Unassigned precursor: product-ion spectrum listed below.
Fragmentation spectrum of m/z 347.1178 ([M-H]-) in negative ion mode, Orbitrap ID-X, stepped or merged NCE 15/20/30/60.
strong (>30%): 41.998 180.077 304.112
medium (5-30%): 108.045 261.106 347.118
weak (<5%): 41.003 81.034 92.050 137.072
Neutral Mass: 348.1256
Precursor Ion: C16H19N4O3S-
Fragments: 180.077 C8H10N3O2-; 41.998 CNO-
Diagnostic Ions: 41.998 = cyanate
Formula: C16H20N4O3S
Rdbe: 9
Groups: urea; thiophene; pyrimidine
Smiles: CC(Cc1ccsc1)NC(=O)NCc1cn(C2CC2)c(=O)[nH]c1=O
